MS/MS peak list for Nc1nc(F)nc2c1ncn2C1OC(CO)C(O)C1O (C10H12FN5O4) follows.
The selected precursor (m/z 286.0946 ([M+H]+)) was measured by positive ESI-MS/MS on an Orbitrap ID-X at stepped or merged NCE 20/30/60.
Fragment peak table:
286.095=4 [C10H13FN5O4+] 154.052=100 [C5H5FN5+] 134.046=48 [C5H4N5+] 107.035=3 57.033=2 [C3H5O+]
